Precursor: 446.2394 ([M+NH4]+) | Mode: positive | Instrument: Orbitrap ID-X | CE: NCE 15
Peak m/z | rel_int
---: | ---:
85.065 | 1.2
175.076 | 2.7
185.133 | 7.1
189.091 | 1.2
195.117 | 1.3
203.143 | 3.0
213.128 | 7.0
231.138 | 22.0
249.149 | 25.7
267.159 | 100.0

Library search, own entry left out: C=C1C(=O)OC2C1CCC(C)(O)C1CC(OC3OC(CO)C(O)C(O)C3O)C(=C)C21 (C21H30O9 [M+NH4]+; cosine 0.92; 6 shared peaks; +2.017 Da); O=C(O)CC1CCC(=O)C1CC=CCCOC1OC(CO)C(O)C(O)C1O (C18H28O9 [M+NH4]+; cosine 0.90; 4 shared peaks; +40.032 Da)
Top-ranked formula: C21H32O9
Formula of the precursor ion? C21H36NO9+
Can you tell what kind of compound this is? Terpene lactones
Annotation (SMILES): C1(O)C(O)C(CO)OC(OCCCC(C)C2=C(C)CC3OC(=O)C(=C)C3C2O)C1O
